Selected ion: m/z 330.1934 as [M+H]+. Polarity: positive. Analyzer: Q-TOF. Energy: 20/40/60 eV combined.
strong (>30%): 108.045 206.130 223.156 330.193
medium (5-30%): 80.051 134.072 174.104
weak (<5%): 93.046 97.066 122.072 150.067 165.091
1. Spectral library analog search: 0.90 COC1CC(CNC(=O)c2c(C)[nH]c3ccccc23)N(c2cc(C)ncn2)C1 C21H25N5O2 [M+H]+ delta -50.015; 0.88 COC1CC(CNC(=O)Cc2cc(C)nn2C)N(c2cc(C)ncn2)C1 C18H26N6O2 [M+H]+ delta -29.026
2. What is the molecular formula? C17H23N5O2
3. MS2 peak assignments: 223.156 C11H19N4O+; 206.130 C11H16N3O+; 174.104 C10H12N3+; 134.072 C7H8N3+; 108.045 C6H6NO+; 80.051 C5H6N+
4. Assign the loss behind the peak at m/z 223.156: C6H5NO
5. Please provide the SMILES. COC1CC(CNC(=O)c2c[nH]cc2C)N(c2cc(C)ncn2)C1
